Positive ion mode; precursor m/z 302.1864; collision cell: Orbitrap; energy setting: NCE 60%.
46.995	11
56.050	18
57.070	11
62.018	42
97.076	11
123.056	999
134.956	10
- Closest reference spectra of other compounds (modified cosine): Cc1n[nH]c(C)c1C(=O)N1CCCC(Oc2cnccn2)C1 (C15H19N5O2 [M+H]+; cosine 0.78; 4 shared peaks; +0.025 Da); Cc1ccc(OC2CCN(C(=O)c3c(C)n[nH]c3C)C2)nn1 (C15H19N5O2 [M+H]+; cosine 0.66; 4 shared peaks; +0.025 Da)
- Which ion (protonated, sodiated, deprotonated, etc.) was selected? [M+H]+
- Exact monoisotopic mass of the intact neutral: 301.1790
- Possible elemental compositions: C17H23N3O2 (+0.3 ppm), C9H25ClFN7O (-0.6 ppm), C12H26F3N3S (-2.8 ppm); 9 CHNOPSFCl formulas within 5 ppm
- Assigned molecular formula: C17H23N3O2
- Major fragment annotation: 123.056 C6H7N2O+
- Translate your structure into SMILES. COc1ccc(C(C)(C)C)cc1NC(=O)c1cnn(C)c1C
